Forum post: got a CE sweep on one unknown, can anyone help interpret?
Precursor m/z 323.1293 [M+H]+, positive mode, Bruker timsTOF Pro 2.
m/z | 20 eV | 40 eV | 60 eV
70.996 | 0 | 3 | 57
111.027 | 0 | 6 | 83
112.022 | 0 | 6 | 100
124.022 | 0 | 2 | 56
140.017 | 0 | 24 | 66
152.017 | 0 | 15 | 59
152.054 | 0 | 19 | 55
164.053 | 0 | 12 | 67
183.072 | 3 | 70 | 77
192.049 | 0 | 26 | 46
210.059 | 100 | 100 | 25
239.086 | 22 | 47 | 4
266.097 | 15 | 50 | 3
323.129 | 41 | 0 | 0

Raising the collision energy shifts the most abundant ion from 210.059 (C10H12NO2S+) to 112.022 (C5H6NS+).
FRAGMENTS: 239.086 C11H15N2O2S+, 210.059 C10H12NO2S+, 192.049 C10H10NOS+, 164.053 C9H10NS+, 152.054 C8H10NS+, 152.017 C7H6NOS+, 140.017 C6H6NOS+, 124.022 C6H6NS+
FORMULA: C13H18N6O2S
SMILES: c1(CNC(=O)c2sc(C3CCCOC3)nc2C)nnnn1C
